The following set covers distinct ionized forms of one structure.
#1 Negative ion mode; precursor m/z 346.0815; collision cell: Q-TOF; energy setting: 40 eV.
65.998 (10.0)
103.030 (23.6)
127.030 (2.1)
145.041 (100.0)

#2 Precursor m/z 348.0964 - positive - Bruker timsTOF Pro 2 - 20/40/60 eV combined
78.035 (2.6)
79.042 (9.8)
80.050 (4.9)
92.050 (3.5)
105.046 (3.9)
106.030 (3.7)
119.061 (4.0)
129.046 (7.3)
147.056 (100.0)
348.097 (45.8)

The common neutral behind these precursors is 347.0888 from 346.0815 as [M-H]-, 347.0891 from 348.0964 as [M+H]+.
Formula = C17H12F3N3O2
Fragments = from the [M+H]+ precursor, 80.050 C5H6N+
Smiles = c1cncc(-c2cc(C(=O)Nc3cc(C)cc(C(F)(F)F)c3)no2)c1
